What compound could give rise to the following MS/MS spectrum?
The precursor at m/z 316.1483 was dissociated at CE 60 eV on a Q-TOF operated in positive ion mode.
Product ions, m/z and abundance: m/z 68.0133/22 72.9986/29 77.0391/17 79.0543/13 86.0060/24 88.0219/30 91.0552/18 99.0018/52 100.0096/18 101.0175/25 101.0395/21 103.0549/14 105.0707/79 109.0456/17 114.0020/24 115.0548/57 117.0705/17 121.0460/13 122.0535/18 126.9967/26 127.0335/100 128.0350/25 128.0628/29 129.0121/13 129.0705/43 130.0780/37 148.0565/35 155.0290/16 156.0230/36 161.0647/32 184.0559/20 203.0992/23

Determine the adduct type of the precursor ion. [M+H]+
Top-ranked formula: C17H21N3OS
Structure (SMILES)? CCNc1ncc(C(=O)N2CC(Cc3ccccc3C)C2)s1
